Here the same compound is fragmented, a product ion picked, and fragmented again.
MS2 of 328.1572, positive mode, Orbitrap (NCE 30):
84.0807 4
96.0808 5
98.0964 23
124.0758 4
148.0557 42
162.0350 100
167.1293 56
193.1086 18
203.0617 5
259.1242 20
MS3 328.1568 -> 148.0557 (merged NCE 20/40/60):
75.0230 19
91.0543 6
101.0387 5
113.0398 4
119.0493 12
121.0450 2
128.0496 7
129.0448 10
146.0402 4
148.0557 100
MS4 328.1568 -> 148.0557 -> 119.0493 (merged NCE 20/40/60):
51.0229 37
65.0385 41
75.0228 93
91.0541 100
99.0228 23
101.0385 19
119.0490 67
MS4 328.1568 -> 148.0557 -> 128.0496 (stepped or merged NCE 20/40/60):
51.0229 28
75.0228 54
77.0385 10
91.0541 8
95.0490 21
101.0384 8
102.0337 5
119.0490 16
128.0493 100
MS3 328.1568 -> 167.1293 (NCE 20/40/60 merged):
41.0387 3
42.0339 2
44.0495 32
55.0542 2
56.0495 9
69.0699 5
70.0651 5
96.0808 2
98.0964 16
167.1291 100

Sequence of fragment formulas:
C17H19FN5O+ -(C9H4FNO)-> C8H15N4+
Question: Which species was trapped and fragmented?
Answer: [M+H]+
Question: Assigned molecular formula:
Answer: C17H18FN5O
Question: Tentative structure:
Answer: O=C(c1cc2cc(F)ccc2[nH]1)N1CCCC(Cn2ccnn2)C1
